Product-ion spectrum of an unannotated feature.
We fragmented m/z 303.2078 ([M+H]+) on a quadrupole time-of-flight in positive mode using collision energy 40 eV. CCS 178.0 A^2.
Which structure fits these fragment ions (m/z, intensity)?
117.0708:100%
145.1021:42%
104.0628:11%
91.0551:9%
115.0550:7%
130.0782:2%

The [M+H]+ assignment implies a neutral mass of 303.2078 - 1.0073 = 302.2005 Da.
10 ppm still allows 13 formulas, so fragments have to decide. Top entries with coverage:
C11H26N8S +1.4 ppm, 12%
C18H26N2O2 +3.6 ppm, 100%
C13H24F2N6 -8.4 ppm, 13%
C11H23FN8O +8.7 ppm, 13%
C23H26 -9.7 ppm, 100%
The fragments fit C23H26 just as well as C18H26N2O2, but the true formula is C18H26N2O2 (+3.6 ppm, RDBE 7).
MS2 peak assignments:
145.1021 C11H13+, loss of C7H14N2O2
117.0708 C9H9+, loss of C9H18N2O2
115.0550 C9H7+, loss of C9H20N2O2
104.0628 C8H8+, loss of C10H19N2O2
91.0551 C7H7+, loss of C11H20N2O2; benzyl/tropylium
Likely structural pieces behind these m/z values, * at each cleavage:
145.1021 *Cc1ccc(C2CCC2)cc1
91.0551 *Cc1ccc(*)cc1
So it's NC(=O)CC1(O)CCCN(Cc2ccc(C3CCC3)cc2)C1, which fits C18H26N2O2.
